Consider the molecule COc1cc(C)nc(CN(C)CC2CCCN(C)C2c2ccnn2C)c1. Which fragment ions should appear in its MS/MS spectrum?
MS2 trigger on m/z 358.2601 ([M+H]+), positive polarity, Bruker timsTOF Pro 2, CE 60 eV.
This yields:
+++ [30-100%]: 136.0762
++ [5-30%]: 77.0395	79.0549	106.0656	109.0653	121.0525	138.0919	179.1186
+ [0-5%]: 93.0579	95.0496	104.0503	150.0921
